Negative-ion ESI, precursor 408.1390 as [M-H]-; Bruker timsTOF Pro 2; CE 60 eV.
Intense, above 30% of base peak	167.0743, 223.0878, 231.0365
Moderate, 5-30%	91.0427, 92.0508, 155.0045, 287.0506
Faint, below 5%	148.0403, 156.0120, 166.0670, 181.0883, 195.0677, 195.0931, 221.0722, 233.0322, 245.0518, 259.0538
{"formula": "C22H23N3O3S", "smiles": "N(c1ccccc1)S(=O)(=O)c1ccc(C(=O)NCC(C)(C)c2ccncc2)cc1"}
